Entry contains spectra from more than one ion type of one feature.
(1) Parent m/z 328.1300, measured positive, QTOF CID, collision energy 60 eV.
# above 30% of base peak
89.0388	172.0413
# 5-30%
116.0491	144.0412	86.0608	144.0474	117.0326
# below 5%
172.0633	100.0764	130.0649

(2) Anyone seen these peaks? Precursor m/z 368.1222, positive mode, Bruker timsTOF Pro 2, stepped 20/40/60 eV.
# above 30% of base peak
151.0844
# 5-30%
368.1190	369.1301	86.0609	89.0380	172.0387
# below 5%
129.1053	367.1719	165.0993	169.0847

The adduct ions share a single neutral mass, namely 345.1333 from 328.1300 as [M+H-H2O]+; 345.1330 from 368.1222 as [M+Na]+.
formula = C17H19N3O5
fragments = from the [M+H-H2O]+ precursor, 172.0413 C10H6NO2+, 144.0474 C9H6NO+, 116.0491 C8H6N+, 89.0388 C7H5+, 86.0608 C4H8NO+
smiles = CC(=O)NCCN(C(=O)c1ccc(-c2cnco2)cc1)C(C)C(=O)O
